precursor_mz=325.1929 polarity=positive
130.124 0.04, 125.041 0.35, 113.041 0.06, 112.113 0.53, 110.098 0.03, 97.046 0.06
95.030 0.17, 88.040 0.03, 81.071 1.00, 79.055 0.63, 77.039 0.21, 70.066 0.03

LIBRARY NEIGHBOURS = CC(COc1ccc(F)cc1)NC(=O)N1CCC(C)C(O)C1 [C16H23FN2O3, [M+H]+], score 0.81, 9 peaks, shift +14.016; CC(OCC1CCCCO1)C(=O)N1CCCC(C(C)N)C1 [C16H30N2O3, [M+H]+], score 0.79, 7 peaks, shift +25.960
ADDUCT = [M+H]+
FORMULA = C17H25FN2O3
PRECURSOR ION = C17H26FN2O3+
FRAGMENTS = 130.124 C7H16NO+; 125.041 C7H6FO+; 113.041 C6H6FO+; 112.113 C7H14N+; 110.098 C7H12N+; 97.046 C6H6F+; 95.030 C6H4F+; 81.071 C6H9+
GROUPS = alcohol; urea; benzene ring; aryl fluoride
SMILES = CC(COc1cccc(F)c1)NC(=O)N(C)CC1CCCC1O
NAME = 1-[1-(3-fluorophenoxy)propan-2-yl]-3-[(2-hydroxycyclopentyl)methyl]-3-methylurea
INSTRUMENT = Bruker timsTOF Pro 2
COLLISION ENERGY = 60 eV
CCS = 178.7
